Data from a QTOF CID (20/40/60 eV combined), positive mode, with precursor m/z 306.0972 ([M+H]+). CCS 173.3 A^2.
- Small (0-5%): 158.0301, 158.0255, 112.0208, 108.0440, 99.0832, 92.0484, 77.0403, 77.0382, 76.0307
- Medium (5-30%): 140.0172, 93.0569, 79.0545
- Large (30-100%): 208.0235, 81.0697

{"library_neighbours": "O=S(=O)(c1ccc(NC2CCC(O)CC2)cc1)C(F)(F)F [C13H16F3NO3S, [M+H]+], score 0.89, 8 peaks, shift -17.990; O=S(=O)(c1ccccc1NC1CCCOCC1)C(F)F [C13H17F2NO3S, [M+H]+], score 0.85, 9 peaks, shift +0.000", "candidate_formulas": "C13H17F2NO3S (+0.7 ppm), C16H19NOS2 (-2.9 ppm), C12H20Cl2F3N (-8.4 ppm), C10H19Cl2F2N3O (+8.5 ppm), C11H11N7O4 (+8.8 ppm); 46 CHNOPSFCl formulas within 10 ppm", "formula": "C13H17F2NO3S", "fragments": "208.0235 C7H8F2NO2S+; 93.0569 C6H7N+; 81.0697 C6H9+; 79.0545 C6H7+; 76.0307 C6H4+", "rdbe": "5", "smiles": "O=S(=O)(c1ccc(NC2CCC(O)CC2)cc1)C(F)F"}
